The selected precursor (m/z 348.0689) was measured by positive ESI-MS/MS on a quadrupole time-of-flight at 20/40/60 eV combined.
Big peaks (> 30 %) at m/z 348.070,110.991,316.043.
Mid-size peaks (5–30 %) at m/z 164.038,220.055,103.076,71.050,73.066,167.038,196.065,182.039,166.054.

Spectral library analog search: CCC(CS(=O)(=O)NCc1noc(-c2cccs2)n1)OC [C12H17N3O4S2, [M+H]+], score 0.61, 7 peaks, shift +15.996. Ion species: [M+H]+. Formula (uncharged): C12H17N3O5S2. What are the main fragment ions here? 316.043 C11H14N3O4S2+, 164.038 C5H10NO3S+, 103.076 C5H11O2+, 73.066 C4H9O+, 71.050 C4H7O+. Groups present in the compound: methoxy, sulfonamide, thiophene. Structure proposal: COCC(COC)S(=O)(=O)NCc1noc(-c2cccs2)n1.
